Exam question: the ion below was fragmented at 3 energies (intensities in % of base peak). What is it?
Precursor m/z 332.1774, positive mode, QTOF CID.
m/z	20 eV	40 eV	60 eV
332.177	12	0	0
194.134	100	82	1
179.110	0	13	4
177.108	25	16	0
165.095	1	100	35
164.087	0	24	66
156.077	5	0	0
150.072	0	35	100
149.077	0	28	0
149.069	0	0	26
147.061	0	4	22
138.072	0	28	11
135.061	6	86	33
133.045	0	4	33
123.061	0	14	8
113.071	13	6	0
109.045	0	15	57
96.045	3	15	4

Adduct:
[M+H]+
Formula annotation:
C18H22FN3O2
SMILES:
Cc1noc(C)c1NC(=O)NC1(C(C)(C)c2ccc(F)cc2)CC1
